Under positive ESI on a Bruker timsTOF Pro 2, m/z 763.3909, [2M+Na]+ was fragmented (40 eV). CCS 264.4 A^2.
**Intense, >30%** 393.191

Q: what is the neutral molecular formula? C20H26N4O3. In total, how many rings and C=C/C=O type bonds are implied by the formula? 10.
